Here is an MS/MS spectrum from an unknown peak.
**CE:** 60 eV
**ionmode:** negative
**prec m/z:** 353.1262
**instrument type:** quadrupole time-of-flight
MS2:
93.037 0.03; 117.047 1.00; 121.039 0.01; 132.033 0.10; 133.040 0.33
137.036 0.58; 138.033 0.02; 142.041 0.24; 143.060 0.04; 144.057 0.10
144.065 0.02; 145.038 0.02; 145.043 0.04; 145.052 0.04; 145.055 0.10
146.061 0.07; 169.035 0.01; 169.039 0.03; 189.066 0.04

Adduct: [M-H]-
Precursor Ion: C18H17N4O4-
Formula: C18H18N4O4
Rdbe: 12
Smiles: O=C1CCc2cc(C(=O)NCCNc3ccccc3[N+](=O)[O-])ccc2N1
